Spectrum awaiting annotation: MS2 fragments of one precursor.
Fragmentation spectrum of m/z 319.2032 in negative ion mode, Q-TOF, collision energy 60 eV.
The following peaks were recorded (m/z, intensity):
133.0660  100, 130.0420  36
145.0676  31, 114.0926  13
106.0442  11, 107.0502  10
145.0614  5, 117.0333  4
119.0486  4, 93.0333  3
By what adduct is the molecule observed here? [M-H]-. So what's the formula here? C18H28N2O3. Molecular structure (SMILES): CC(C)N(CC(C)(C)O)C(=O)NCC1CCOc2ccccc21.
